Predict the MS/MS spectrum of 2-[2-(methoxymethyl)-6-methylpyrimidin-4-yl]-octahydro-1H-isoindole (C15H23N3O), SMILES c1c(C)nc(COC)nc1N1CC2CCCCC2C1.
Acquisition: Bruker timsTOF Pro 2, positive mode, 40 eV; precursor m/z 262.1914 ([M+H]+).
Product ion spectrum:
66.034	4	C4H4N+
80.049	3	C5H6N+
81.045	2
95.086	11	C7H11+
107.061	43	C6H7N2+
124.112	100	C8H14N+
148.112	4
166.098	2	C8H12N3O+
176.144	2
189.139	4
230.165	14	C14H20N3+
262.192	51	C15H24N3O+
Collision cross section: 166.2
